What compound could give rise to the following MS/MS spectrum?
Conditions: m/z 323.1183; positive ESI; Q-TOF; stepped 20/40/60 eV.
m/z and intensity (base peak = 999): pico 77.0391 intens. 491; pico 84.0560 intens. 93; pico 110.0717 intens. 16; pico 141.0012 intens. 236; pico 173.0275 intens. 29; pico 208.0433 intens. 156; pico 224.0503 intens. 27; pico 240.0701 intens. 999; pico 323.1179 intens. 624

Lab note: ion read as [M+H]+, so M = 323.1183 - 1.0073 = 322.1110 Da.
formula_candidates=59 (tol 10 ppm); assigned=C14H18N4O3S; error=+3.3 ppm; rdbe=8
Major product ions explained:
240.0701 C11H14NO3S+, loss of C3H5N3
208.0433 C10H10NO2S+, loss of C4H9N3O
141.0012 C6H5O2S+, loss of C8H14N4O
84.0560 C3H6N3+, loss of C11H13NO3S
77.0391 C6H5+, loss of C8H14N4O3S; phenyl
Fragment-to-structure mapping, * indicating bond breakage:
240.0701 *C1CC(OC)CN1S(=O)(=O)c1ccccc1
208.0433 *C1CC(*)N(S(=O)(=O)c2ccccc2)C1
141.0012 *S(=O)(=O)c1ccccc1
84.0560 *c1nncn1C
Assigned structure COC1CC(c2nncn2C)N(S(=O)(=O)c2ccccc2)C1; molecular formula C14H18N4O3S.
